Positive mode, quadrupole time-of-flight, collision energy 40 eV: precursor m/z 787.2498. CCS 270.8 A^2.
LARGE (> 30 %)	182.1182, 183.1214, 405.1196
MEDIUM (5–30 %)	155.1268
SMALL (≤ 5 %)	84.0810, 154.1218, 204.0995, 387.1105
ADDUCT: [2M+Na]+
FORMULA: C18H23ClN2O5
SMILES: CCCC(=O)N1CCCCC1C(=O)Nc1ccc(OCC(=O)O)c(Cl)c1
NAME: 2-[4-(1-butanoylpiperidine-2-amido)-2-chlorophenoxy]acetic acid
